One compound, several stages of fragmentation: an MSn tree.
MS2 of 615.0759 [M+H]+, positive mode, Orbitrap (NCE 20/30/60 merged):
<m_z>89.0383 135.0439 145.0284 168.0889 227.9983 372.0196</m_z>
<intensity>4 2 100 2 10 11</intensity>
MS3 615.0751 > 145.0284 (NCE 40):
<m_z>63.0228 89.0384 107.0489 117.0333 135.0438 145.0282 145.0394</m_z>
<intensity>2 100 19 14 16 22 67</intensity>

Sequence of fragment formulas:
C29H25Cl2N2O7S+ -(C20H20Cl2N2O5S)-> C9H5O2+
1. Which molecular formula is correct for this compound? C29H24Cl2N2O7S
2. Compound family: Amino acids, peptides, and analogues
3. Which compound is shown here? Lifitegrast
4. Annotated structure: CS(=O)(=O)c1cccc(CC(NC(=O)c2c(Cl)cc3c(c2Cl)CCN(C(=O)c2ccc4ccoc4c2)C3)C(=O)O)c1
